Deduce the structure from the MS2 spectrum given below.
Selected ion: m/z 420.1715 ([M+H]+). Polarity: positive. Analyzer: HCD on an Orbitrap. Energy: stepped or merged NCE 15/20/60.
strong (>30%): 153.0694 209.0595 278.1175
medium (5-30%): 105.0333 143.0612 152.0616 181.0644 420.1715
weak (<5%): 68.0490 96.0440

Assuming [M+H]+, subtracting the adduct gives 420.1715 - 1.0073 = 419.1642 Da for the neutral.
How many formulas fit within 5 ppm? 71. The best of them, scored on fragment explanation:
C24H22FN3O3 -0.7 ppm, 100%
C19H23ClFN7O +1.3 ppm, 100%
C18H23FN7O2P +1.8 ppm, 100%
C27H21N3O2 +2.0 ppm, 95%
C17H22FN9OS -2.3 ppm, 100%
Tied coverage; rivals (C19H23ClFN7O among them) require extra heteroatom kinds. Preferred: C24H22FN3O3, -0.7 ppm, RDBE 15.
Explained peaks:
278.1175 C18H16NO2+, loss of C6H7FN2O
209.0595 C14H9O2+, loss of C10H14FN3O
181.0644 C13H9O+, loss of C11H14FN3O2
153.0694 C12H9+, loss of C12H14FN3O3
152.0616 C7H7FN3+, loss of C17H16O3
143.0612 C6H8FN2O+, loss of C18H15NO2
105.0333 C7H5O+, loss of C17H18FN3O2; benzoyl
The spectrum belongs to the C24H22FN3O3 compound CCc1ncnc(OC2CCN(C(=O)c3ccccc3C(=O)c3ccccc3)C2)c1F.
